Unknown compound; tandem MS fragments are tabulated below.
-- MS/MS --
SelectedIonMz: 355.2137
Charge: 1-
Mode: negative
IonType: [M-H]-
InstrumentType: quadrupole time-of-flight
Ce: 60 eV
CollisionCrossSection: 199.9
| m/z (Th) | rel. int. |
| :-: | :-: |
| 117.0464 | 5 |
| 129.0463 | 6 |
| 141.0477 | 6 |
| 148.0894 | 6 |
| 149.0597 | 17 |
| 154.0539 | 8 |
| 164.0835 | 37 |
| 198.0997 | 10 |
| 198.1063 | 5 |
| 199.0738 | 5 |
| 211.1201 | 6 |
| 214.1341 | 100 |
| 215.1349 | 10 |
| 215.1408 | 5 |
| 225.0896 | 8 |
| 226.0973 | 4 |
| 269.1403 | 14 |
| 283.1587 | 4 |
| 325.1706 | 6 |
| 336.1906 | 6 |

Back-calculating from [M-H]-, 355.2137 + 1.0073 yields a neutral mass of 356.2210 Da.
Neutral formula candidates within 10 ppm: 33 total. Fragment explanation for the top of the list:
C20H28N4O2 -0.7 ppm, 92%
C13H25FN10O +3.6 ppm, 93%
C18H33N2O3P -5.3 ppm, 75%
C18H27F3N4 +6.2 ppm, 82%
C16H24N10 +6.8 ppm, 86%
Equal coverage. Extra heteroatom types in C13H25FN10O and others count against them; C20H28N4O2 stands (-0.7 ppm, RDBE 9).
Main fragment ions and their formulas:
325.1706 C18H21N4O2-, loss of C2H6
269.1403 C15H17N4O-, loss of C5H10O
214.1341 C13H16N3-, loss of C7H11NO2
164.0835 C8H10N3O-, loss of C12H17NO
148.0894 C8H10N3-, loss of C12H17NO2
Substructure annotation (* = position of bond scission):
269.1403 *N(*)CC(=O)Nc1cc(C(C)(C)C)nn1-c1ccccc1
214.1341 *Nc1cc(C(C)(C)C)nn1-c1ccccc1
164.0835 *C(=O)Nc1cc(C(C)(C)C)nn1*
In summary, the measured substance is CC1(O)CCN(CC(=O)Nc2cc(C(C)(C)C)nn2-c2ccccc2)C1, of composition C20H28N4O2.
